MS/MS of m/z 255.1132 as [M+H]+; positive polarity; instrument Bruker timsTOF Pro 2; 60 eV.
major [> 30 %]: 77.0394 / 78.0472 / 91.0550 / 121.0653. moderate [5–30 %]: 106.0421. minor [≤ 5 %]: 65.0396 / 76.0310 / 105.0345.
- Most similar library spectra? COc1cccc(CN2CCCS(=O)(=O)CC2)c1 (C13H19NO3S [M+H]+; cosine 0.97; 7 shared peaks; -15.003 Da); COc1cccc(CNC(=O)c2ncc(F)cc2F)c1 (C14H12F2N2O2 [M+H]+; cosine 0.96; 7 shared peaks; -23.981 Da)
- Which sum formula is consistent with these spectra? C15H14N2O2
- Main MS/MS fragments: 91.0550 C7H7+, 78.0472 C6H6+, 77.0394 C6H5+
- Interpret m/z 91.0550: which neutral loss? C8H8N2O2
- Substructures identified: methoxy; nitrile; benzene ring; pyridine
- Structure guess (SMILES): O=c1c(C#N)c(C)ccn1Cc1cccc(OC)c1
